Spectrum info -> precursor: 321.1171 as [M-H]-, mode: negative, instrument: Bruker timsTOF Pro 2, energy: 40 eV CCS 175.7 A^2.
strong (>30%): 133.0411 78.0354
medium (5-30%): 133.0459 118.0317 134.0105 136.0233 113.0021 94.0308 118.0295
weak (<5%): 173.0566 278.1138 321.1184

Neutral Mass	322.1241
Precursor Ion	C15H15F2N4O2-
Fragments	134.0105 C6H2N2O2-, 133.0411 C7H5N2O-, 78.0354 C5H4N-
Formula	C15H16F2N4O2
Rdbe	9
Groups	urea; pyridine
Smiles	CN(Cc1ccncc1)C(=O)Nc1cccc(OCC(F)F)n1
Name	1-[6-(2,2-difluoroethoxy)pyridin-2-yl]-3-methyl-3-[(pyridin-4-yl)methyl]urea
